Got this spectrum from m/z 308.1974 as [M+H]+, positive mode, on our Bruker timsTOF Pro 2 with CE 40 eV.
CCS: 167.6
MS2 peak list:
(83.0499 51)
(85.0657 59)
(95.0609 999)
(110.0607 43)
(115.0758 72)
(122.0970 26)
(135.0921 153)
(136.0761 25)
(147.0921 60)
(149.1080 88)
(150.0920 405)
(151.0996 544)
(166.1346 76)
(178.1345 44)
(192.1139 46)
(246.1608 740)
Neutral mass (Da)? 307.1896
Interpreted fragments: 246.1608 C14H20N3O+; 151.0996 C9H13NO+; 150.0920 C9H12NO+; 135.0921 C8H11N2+; 95.0609 C5H7N2+
Ion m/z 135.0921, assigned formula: C8H11N2+
Which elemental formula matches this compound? C16H25N3O3
Which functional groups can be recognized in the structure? amide; methoxy; pyrrolidine; pyrazole
Inferred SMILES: C1C(Cc2cnn(C)c2)CCN1C(=O)C1(OC)CCOCC1
